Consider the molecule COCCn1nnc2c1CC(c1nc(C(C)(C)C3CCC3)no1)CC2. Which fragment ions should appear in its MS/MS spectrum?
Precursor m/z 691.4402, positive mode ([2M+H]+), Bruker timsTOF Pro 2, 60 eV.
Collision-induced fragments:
strong [> 30 %]:
250.1305 [C11H16N5O2+]; 346.2238 [C18H28N5O2+]
medium [5–30 %]:
120.0811; 148.0764 [C9H10NO+]; 152.1072; 208.1068
weak [≤ 5 %]:
93.0722; 139.1245 [C8H15N2+]; 153.1009 [C8H13N2O+]
CCS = 269.6
